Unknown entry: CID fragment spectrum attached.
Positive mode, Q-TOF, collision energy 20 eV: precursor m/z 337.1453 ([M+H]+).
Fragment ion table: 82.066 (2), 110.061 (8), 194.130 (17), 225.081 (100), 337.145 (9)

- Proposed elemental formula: C14H20N6O2S
- SMILES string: Cc1nnc(NC(=O)CN2CCCC2c2noc(C(C)C)n2)s1
